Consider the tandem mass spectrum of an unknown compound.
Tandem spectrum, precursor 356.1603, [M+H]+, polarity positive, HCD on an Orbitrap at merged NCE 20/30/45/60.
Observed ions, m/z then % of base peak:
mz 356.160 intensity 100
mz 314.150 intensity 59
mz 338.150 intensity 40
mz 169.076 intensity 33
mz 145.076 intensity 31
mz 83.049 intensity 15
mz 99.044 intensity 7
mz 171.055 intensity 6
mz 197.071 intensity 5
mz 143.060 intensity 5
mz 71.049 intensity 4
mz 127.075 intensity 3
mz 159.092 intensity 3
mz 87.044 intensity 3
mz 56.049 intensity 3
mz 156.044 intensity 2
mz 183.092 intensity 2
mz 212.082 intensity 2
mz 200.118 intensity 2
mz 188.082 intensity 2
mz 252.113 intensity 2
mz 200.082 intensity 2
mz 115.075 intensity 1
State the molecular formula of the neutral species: C19H21N3O4. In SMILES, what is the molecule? CC(=O)Nc1cccc2c(C(=O)N3CCC4(CC3)OCCO4)ccnc12. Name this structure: N-(4-{1,4-DIOXA-8-AZASPIRO[4.5]DECANE-8-CARBONYL}QUINOLIN-8-YL)ACETAMIDE.
